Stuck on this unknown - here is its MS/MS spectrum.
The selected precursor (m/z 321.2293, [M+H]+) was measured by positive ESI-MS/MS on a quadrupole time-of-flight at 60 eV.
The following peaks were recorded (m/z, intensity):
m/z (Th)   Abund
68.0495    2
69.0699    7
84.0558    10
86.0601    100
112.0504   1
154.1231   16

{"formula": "C17H28N4O2", "groups": "amide; tertiary amine; morpholine; pyrazole", "smiles": "CC(C)(C)n1cc(NC(=O)C2COCCN2C2CCCC2)cn1"}
